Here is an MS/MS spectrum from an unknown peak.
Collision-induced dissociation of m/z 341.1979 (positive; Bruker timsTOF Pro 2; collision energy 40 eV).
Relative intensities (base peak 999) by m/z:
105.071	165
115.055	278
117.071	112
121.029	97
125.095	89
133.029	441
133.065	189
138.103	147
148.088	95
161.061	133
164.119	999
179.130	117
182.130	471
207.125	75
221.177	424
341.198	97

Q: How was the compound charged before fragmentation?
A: [M+H]+
Q: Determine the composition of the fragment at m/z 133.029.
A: C8H5O2+
Q: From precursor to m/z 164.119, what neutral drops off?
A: C10H11NO2
Q: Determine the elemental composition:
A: C19H24N4O2
Q: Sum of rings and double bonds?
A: 10
Q: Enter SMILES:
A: CC(C)c1nnc2n1CC(NC(=O)c1ccccc1OC1CC1)CC2
